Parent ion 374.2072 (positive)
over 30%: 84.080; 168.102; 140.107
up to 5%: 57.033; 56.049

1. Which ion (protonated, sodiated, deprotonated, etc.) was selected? [M+H]+
2. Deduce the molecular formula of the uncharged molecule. C20H27N3O4
3. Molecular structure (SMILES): CCC(=O)N1CCCCC1C(=O)NC1CC(=O)N(c2cccc(OC)c2)C1
4. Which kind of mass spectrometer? Orbitrap ID-X
5. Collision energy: NCE 15/20/60 merged
